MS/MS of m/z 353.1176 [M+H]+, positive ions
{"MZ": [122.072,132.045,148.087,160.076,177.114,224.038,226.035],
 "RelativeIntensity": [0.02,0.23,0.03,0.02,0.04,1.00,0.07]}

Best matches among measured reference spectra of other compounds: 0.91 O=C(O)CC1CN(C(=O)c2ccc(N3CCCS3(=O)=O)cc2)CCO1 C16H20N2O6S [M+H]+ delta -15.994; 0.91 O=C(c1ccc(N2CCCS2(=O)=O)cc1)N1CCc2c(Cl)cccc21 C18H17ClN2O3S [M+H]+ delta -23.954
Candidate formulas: C22H18F2S (+1.7 ppm), C16H20N2O5S (+2.9 ppm), C11H20F4N2O4S (+6.6 ppm), C12H24Cl2F2N2O3 (-8.2 ppm); 99 CHNOPSFCl formulas within 10 ppm
MolecularFormula: C16H20N2O5S
Which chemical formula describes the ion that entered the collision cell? C16H21N2O5S+
Best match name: 1-[4-(1,1-dioxo-1lambda6,2-thiazolidin-2-yl)benzoyl]-3-methylpyrrolidine-3-carboxylic acid
Elucidated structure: CC1(C(=O)O)CCN(C(=O)c2ccc(N3CCCS3(=O)=O)cc2)C1
Instrument: Bruker timsTOF Pro 2
Energy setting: 40 eV
Collision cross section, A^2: 186.3
